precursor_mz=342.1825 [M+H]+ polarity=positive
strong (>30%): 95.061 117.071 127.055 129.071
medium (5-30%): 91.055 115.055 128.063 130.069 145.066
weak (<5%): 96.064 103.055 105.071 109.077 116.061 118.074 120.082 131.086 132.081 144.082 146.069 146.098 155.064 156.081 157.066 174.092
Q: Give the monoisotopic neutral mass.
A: 341.1739
Q: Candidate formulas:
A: C13H25F2N3O5 (-2.9 ppm), C19H23N3O3 (+3.8 ppm), C16H24F5NO (-7.6 ppm), C14H32ClN3S2 (+7.6 ppm); 40 CHNOPSFCl formulas within 10 ppm
Q: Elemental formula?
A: C19H23N3O3
Q: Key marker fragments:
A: 91.055 = benzyl/tropylium
Q: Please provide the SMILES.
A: COC(=O)C1CN(C(=O)CCc2cnn(C)c2)CC1c1ccccc1
Q: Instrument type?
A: Bruker timsTOF Pro 2
Q: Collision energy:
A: 60 eV
Q: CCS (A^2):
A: 180.8
